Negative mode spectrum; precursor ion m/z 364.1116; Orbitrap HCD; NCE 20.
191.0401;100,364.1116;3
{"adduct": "[M-H]-", "formula": "C20H19N3O2S", "name": "N-[4-({[5-(2-METHYLPHENYL)-1,3,4-OXADIAZOL-2-YL]METHYL}SULFANYL)PHENYL]CYCLOPROPANECARBOXAMIDE", "smiles": "Cc1ccccc1-c1nnc(CSc2ccc(NC(=O)C3CC3)cc2)o1"}
